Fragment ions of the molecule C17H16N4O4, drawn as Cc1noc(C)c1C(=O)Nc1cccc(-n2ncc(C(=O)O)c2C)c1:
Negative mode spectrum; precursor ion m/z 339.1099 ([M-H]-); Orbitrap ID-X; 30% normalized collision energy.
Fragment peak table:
+++ (30-100%): 96.0450 [C5H6NO-]	172.0874 [C10H10N3-]	214.0742 [C12H10N2O2-]	216.0772 [C11H10N3O2-]	295.1197 [C16H15N4O2-]	339.1094 [C17H15N4O4-]
++ (5-30%): 68.0501 [C4H6N-]	71.0133	81.0215	122.0243 [C6H4NO2-]	138.0430 [C6H6N2O2-]	198.0667 [C11H8N3O-]	230.0929 [C12H12N3O2-]	242.0565 [C12H8N3O3-]	253.1090 [C14H13N4O-]	282.0881
